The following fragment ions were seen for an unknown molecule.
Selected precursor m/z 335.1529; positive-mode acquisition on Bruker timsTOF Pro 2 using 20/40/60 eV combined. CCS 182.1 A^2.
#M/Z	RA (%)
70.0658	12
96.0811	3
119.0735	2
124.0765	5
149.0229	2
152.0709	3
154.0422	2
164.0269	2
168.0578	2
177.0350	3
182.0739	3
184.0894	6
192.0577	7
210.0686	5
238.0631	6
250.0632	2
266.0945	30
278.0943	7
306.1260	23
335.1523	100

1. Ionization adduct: [M+H]+
2. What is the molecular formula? C18H23ClN2O2
3. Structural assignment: CCc1ccc(Cl)c(CC)c1NC(=O)C1CC(=O)N(C2CC2)C1
